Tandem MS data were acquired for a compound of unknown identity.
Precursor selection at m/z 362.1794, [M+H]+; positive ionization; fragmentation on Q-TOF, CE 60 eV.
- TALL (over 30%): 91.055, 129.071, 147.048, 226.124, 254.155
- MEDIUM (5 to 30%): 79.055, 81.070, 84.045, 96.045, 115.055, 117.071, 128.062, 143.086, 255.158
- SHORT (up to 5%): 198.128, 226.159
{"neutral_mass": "361.1712", "precursor_ion": "C20H28NO3S+", "fragments": "254.155 C17H20NO+, 226.124 C15H16NO+, 147.048 C6H11O2S+, 129.071 C10H9+, 128.062 C10H8+, 96.045 C5H6NO+, 91.055 C7H7+, 81.070 C6H9+", "diagnostic_ions": "91.055 = benzyl/tropylium", "formula": "C20H27NO3S", "rdbe": "8", "groups": "amide; benzene ring; pyrrolidine", "smiles": "c1cccc(C2CN(C(=O)CC3CCCS(=O)(=O)C3)CC23CCC3)c1"}
